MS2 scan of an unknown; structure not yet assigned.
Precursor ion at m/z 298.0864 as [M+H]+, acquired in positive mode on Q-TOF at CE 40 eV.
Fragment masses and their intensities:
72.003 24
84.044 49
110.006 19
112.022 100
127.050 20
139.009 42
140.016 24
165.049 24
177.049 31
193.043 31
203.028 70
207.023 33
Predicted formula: C12H15N3O4S. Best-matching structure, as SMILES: COCc1nc(C)c(C(=O)NC2CCC(=O)NC2=O)s1.
